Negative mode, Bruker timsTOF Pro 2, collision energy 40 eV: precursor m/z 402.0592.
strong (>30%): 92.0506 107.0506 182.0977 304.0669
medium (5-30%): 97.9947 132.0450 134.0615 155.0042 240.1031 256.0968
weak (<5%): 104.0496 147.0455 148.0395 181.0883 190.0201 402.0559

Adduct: [M-H]-
Formula: C18H17N3O4S2
Smiles: Cc1ccc(OCC(=O)Nc2ccc(S(=O)(=O)Nc3nccs3)cc2)cc1
